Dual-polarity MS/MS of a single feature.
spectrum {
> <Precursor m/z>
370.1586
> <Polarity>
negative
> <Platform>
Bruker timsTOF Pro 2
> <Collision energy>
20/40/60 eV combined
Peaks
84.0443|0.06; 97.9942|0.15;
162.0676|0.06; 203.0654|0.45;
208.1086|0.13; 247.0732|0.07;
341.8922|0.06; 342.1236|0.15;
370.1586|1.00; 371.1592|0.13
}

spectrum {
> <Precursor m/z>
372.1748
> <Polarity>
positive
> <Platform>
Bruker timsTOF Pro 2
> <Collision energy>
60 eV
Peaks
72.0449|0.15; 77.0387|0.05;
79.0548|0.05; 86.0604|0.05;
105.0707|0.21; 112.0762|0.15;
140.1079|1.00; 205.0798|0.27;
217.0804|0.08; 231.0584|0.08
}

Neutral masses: 371.1659 from 370.1586 as [M-H]-; 371.1675 from 372.1748 as [M+H]+.
Formula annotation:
C20H25N3O2S
Main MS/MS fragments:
from the [M-H]- precursor, 203.0654 C11H11N2S-; 97.9942 C3H2N2S-; 84.0443 C4H6NO-
Assigned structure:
Cc1cccc(Cc2cnc(NC(=O)CN3CCOCC34CCC4)s2)c1
